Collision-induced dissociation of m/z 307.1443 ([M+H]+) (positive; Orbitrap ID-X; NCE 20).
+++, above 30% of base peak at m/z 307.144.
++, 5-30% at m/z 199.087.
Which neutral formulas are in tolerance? C19H18N2O2 (+0.6 ppm), C11H19F5N2O2 (+1.2 ppm), C8H21ClF2N6O2 (-4.0 ppm); 18 CHNOPSFCl formulas within 5 ppm. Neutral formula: C19H18N2O2. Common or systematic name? N-(2-methylquinolin-5-yl)-2-(m-tolyloxy)acetamide. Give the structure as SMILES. Cc1cccc(OCC(=O)Nc2cccc3nc(C)ccc23)c1.
